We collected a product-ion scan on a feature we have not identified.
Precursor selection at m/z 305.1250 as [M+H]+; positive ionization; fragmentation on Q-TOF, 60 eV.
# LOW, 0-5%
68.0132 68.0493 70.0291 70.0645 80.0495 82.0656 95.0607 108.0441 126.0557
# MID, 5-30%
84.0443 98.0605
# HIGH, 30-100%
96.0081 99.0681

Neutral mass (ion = [M+H]+): 305.1250 - 1.0073 = 304.1177 Da.
Neutral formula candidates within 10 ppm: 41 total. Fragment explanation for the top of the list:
C14H16N4O4 +1.9 ppm, 100%
C11H17FN4O5 -1.9 ppm, 100%
C12H21N2O5P -3.6 ppm, 100%
C13H21ClN2O4 -4.1 ppm, 100%
C9H17ClN8O2 +4.7 ppm, 100%
Candidate C14H16N4O4 preferred (+1.9 ppm, RDBE 9); candidates such as C11H17FN4O5 achieve the same coverage only with more heteroatom kinds.
Fragment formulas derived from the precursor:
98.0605 C5H8NO+, loss of C9H9N3O3
96.0081 C4H2NO2+, loss of C10H15N3O2
84.0443 C4H6NO+, loss of C10H11N3O3
Substructure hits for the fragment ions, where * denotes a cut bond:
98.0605 *C1C(C)OCCN1*
96.0081 *C(=O)c1ccon1
Conclusion: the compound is CC1OCCN(C(=O)c2ccon2)C1c1nc(C2CC2)no1, formula C14H16N4O4.
